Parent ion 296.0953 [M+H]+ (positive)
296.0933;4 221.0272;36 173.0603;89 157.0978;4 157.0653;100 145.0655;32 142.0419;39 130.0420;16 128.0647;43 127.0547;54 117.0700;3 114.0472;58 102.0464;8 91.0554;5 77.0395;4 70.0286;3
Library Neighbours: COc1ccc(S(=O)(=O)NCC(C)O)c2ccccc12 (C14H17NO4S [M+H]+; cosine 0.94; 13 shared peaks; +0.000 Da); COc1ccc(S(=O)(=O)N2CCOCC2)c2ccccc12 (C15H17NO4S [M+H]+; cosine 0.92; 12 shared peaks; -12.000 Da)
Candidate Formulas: C14H17NO4S (+0.7 ppm), C11H16ClF2N3O2 (-6.4 ppm), C12H20ClFNO2P (-8.1 ppm), C12H16F3NO2S (+8.9 ppm), C10H19ClN3O3P (+9.4 ppm); 37 CHNOPSFCl formulas within 10 ppm
Formula: C14H17NO4S
Fragments: 221.0272 C11H9O3S+; 157.0653 C11H9O+; 145.0655 C10H9O+; 142.0419 C10H6O+; 127.0547 C10H7+; 117.0700 C9H9+; 114.0472 C9H6+; 77.0395 C6H5+
Groups: alcohol, methoxy, sulfonamide, benzene ring
Smiles: COc1ccc(S(=O)(=O)NC(C)CO)c2ccccc12
Instrument: Bruker timsTOF Pro 2
Collision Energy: 20/40/60 eV combined
Ccs: 170.2
